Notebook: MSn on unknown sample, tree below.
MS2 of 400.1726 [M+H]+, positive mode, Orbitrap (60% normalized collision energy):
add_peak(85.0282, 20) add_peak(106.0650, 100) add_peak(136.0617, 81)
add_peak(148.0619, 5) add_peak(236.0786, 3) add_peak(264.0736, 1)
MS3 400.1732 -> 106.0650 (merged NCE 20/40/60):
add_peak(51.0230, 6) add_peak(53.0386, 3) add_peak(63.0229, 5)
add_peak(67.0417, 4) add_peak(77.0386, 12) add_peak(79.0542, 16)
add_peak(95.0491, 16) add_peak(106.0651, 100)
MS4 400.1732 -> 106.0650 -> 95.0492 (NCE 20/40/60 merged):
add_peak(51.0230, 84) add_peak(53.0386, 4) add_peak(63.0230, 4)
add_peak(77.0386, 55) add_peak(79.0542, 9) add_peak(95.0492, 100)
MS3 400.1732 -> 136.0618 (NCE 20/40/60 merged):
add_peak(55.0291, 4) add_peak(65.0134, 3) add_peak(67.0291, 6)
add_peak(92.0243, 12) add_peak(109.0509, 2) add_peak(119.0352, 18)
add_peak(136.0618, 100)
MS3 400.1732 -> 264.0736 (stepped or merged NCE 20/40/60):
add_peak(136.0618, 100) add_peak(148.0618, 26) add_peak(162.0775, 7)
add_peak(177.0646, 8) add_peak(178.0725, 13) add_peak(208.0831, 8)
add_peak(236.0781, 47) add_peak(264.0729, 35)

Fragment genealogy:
C18H22N7O4+ -(C11H14N6O4)-> C7H8N+
C18H22N7O4+ -(C13H16N2O4)-> C5H6N5+
C18H22N7O4+ -(C8H12N2)-> C10H10N5O4+
Which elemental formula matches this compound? C18H21N7O4. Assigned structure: CNC(=O)C1OC(n2cnc3c(NCc4ccc(N)cc4)ncnc32)C(O)C1O. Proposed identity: Ab-meca.
